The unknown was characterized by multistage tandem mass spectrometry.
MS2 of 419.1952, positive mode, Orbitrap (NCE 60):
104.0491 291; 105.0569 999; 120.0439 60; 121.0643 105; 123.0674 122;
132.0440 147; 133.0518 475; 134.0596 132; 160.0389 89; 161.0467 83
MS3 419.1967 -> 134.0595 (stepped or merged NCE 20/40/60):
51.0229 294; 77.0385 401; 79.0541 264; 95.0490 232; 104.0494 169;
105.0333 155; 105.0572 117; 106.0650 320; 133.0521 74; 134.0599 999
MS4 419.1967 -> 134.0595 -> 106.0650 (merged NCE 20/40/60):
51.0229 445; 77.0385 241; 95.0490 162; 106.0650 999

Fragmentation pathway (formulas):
C25H27N2O4+ -(C17H19NO3)-> C8H8NO+ -(CO)-> C7H8N+
{"adduct": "[M+H]+", "formula": "C25H26N2O4", "smiles": "N(C(=O)COc1c(C)cccc1C)c1cccc(C(=O)Nc2ccccc2OCC)c1"}
